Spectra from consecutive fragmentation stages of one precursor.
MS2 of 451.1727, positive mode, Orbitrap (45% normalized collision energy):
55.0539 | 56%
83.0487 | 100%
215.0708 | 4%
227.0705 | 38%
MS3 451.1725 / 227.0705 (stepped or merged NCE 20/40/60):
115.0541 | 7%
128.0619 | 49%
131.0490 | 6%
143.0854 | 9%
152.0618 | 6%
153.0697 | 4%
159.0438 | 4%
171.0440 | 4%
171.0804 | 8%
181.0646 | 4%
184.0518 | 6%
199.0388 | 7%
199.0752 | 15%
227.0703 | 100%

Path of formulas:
C24H28NaO7+, minus C10H17NaO4 gives C14H11O3+
- Precursor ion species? [M+Na]+
- Which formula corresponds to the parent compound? C24H28O7
- Structural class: Phenylpropanoids and polyketides > Coumarins and derivatives
- NP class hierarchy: Shikimates and Phenylpropanoids / Coumarins / Pyranocoumarins
- Canonical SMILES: C1(C)(C)Oc2ccc3ccc(=O)oc3c2C(OC(=O)CC(C)C)C1OC(=O)C(C)=CC
- Identify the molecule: Praeruptorin E
